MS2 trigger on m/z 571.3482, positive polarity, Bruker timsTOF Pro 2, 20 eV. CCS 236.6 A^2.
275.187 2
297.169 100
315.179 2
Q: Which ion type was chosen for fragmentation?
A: [2M+Na]+
Q: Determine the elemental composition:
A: C15H22N4O
Q: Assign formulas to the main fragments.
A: 297.169 C15H22N4NaO+
